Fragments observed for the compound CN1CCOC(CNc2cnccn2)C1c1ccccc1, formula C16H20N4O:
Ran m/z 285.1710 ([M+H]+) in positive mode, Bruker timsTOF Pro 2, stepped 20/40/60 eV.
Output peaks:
> 30 %	108.057 [C5H6N3+],178.123 [C11H16NO+],285.171 [C16H21N4O+]
5–30 %	79.030 [C4H3N2+],81.045 [C4H5N2+],190.123 [C12H16NO+],210.103 [C13H12N3+]
≤ 5 %	91.055 [C7H7+],99.068,133.089 [C9H11N+],254.129 [C15H16N3O+]
Collision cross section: 165.1
